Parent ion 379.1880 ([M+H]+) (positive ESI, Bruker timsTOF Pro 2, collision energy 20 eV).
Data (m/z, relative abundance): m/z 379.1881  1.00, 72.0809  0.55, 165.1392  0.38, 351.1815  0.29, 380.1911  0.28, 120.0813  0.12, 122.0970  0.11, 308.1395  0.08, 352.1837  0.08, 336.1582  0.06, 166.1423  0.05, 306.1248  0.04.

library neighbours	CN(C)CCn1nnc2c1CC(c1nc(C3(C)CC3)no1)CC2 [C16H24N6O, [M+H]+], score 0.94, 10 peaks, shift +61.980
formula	C20H22N6O2
groups	tertiary amine; benzene ring; furan
smiles	CN(C)CCn1nnc2c1CC(c1nc(-c3cc4ccccc4o3)no1)CC2
